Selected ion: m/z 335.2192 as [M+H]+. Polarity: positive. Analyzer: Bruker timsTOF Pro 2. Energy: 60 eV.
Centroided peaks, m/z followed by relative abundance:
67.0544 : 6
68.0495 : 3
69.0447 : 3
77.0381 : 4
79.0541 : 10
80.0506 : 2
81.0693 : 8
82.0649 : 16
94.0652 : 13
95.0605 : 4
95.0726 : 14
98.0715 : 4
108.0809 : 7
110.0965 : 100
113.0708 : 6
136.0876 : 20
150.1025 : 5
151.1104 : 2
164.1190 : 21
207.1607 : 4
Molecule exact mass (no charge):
334.2117
What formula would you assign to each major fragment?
164.1190 C9H14N3+; 136.0876 C7H10N3+; 110.0965 C7H12N+
Which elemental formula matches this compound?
C16H26N6O2
Sum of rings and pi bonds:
7
What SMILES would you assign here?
C(Cc1noc(CN2CCCC(Cn3nc(C)nc3C)C2)n1)OC
